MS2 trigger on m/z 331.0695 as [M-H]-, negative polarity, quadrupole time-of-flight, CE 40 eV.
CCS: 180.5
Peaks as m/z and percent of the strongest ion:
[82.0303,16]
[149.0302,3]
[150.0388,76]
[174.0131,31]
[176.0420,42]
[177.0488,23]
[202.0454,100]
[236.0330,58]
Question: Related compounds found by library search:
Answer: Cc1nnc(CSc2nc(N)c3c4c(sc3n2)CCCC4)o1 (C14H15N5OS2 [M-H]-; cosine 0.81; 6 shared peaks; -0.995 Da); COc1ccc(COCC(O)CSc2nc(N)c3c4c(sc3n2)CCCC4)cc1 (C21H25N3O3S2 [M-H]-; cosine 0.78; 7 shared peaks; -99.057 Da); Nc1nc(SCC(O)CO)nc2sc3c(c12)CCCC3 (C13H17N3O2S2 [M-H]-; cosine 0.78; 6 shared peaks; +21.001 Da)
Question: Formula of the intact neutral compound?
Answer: C15H16N4OS2
Question: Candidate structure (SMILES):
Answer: Cc1cc(CSc2nc(N)c3c4c(sc3n2)CCCC4)no1
